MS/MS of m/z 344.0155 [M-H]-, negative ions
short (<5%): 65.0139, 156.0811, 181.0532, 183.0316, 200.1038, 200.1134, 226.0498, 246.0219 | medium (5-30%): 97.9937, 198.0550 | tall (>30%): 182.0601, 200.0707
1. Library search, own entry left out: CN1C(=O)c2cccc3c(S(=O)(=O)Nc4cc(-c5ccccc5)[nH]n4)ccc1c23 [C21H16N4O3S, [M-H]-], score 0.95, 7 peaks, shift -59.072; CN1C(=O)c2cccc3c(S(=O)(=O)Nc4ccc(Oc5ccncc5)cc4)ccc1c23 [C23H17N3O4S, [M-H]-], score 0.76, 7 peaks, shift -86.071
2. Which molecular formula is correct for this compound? C15H11N3O3S2
3. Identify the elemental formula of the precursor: C15H10N3O3S2-
4. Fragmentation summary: 246.0219 C12H8NO3S-, 182.0601 C12H8NO-, 97.9937 C3H2N2S-
5. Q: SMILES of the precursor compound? CN1C(=O)c2cccc3c(S(=O)(=O)Nc4nccs4)ccc1c23
6. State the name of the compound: 1-methyl-2-oxo-N-(1,3-thiazol-2-yl)-1,2-dihydrobenzo[cd]indole-6-sulfonamide
7. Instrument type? Orbitrap ID-X
8. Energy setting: NCE 60%
